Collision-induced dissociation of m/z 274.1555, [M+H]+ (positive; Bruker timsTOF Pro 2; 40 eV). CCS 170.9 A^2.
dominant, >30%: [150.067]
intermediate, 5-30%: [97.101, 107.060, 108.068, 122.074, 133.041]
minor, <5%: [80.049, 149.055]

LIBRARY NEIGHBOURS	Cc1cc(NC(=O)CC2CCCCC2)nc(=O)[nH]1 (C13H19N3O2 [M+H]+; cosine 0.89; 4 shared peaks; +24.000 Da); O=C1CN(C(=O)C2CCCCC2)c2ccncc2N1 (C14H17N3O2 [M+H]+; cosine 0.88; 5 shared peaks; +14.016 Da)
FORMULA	C15H19N3O2
FRAGMENTS	150.067 C7H8N3O+; 133.041 C7H5N2O+; 107.060 C6H7N2+; 97.101 C7H13+
GROUPS	amide, benzene ring, imidazole
SMILES	O=C(Nc1ccc2[nH]c(=O)[nH]c2c1)C1CCCCCC1
